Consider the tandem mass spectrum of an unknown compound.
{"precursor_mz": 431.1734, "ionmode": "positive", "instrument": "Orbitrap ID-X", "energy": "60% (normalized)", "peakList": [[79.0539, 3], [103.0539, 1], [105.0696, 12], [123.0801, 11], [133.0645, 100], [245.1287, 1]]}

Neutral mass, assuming [M+H]+: 431.1734 - 1.0073 = 430.1661 Da.
At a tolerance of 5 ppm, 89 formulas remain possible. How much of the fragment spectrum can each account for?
C23H27ClN2O4 +0.4 ppm, 100%
C18H24F2N4O6 -0.6 ppm, 100%
C22H27N2O5P +0.8 ppm, 100%
C21H23FN4O5 +2.0 ppm, 100%
NOTE: C23H27ClN2O4 and C18H24F2N4O6 tie on coverage -> reporting C23H27ClN2O4 (+0.4 ppm, RDBE 11)
Going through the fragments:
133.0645 C9H9O+, loss of C14H19ClN2O3
105.0696 C8H9+, loss of C15H19ClN2O4
The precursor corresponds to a C23H27ClN2O4 species with structure COc1cc(OC)c(NC(=O)C2CCCN(C(=O)c3cc(C)cc(C)c3)C2)cc1Cl.
Heads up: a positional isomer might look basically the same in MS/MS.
